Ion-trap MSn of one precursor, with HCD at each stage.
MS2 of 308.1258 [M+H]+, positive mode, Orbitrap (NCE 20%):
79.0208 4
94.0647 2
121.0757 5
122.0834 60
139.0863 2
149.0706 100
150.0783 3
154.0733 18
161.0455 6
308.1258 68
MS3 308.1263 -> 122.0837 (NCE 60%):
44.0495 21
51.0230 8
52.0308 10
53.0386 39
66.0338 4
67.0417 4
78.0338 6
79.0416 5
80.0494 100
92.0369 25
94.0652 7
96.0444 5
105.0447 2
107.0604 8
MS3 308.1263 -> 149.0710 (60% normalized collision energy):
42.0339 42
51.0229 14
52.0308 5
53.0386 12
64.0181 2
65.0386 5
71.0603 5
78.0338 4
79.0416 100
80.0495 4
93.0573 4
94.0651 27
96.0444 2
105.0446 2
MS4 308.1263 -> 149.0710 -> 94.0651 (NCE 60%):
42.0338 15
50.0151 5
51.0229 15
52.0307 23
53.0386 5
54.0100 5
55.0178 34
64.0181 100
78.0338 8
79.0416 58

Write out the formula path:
C15H14N7O+ -(C8H4N5O)-> C7H10N2+
FORMULA: C15H13N7O
SMILES: N(C)(C)c1cc(-c2nc(-c3cnc4cnccn34)no2)ccn1
